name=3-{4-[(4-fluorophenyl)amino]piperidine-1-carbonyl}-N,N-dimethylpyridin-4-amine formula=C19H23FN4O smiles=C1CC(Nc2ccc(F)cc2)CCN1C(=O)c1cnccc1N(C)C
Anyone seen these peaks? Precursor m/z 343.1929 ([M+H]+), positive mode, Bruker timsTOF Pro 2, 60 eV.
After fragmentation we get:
1) 232.145|0.16 C13H18N3O+
2) 192.114|0.08 C10H14N3O+
3) 178.098|0.11 C9H12N3O+
4) 164.119|0.08
5) 151.087|0.35 C8H11N2O+
6) 149.071|0.48 C8H9N2O+
7) 147.056|0.11 C8H7N2O+
8) 135.055|0.27 C7H7N2O+
9) 133.076|0.76 C8H9N2+
10) 123.092|0.08 C7H11N2+
11) 122.041|0.08 C7H5FN+
12) 121.077|0.53
13) 107.063|1.00
14) 106.053|0.15
15) 94.066|0.16 C6H8N+
16) 93.058|0.14
17) 92.050|0.11 C6H6N+
18) 80.050|0.16 C5H6N+
19) 79.042|0.24
